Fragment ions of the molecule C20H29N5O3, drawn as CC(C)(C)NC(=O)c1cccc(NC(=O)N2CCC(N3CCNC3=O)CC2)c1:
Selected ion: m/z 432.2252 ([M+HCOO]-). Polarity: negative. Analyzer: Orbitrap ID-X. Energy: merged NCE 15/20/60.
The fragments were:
major | 386.220 [C20H28N5O3-]
moderate | 41.998 [CNO-], 44.998, 92.050 [C6H6N-], 118.030 [C7H4NO-], 168.114 [C8H14N3O-], 217.098 [C12H13N2O2-]
minor | 85.040 [C3H5N2O-]
